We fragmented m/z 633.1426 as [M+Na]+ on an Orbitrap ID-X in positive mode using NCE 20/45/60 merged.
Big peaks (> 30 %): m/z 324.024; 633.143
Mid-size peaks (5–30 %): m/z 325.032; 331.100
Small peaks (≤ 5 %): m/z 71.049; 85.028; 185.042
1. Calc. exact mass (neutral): 610.1534
2. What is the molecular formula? C27H30O16
3. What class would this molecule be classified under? Phenylpropanoids and polyketides > Flavonoids > Flavonoid glycosides
4. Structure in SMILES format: CC1OC(OCC2OC(Oc3c(-c4ccc(O)c(O)c4)oc4cc(O)cc(O)c4c3=O)C(O)C(O)C2O)C(O)C(O)C1O
5. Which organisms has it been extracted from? Hypericum perforatum, Styphnolobium japonicum and 668 more
